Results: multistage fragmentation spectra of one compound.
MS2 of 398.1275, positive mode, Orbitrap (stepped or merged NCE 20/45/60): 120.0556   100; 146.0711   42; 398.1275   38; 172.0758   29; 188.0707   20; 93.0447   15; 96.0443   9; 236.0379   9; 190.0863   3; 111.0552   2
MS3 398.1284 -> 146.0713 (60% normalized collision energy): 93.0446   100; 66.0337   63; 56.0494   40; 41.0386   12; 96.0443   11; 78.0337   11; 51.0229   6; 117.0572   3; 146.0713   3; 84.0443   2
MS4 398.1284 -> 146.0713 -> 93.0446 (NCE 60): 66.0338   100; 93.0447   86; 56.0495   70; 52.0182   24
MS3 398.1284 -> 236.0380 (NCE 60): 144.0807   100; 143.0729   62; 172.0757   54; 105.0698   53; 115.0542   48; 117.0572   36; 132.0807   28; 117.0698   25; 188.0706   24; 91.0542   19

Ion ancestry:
C19H20N5O3S+ -(C11H12N2O3S)-> C8H8N3+ -(C3H3N)-> C5H5N2+
C19H20N5O3S+ -(C8H10N4)-> C11H10NO3S+
Q: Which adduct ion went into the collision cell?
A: [M+H]+
Q: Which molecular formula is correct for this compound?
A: C19H19N5O3S
Q: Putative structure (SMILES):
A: CC(NS(=O)(=O)c1cc2c3c(c1)CC(=O)N3CCC2)c1nnc2ccccn12
